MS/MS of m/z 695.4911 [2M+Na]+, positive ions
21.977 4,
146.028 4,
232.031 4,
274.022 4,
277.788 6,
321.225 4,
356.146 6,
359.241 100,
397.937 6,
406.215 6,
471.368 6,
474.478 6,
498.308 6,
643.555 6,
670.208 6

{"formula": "C18H32N4O2", "precursor_ion": "C36H64N8NaO4+", "instrument": "Bruker timsTOF Pro 2", "collision_energy": "20/40/60 eV combined", "ccs": "257.1"}
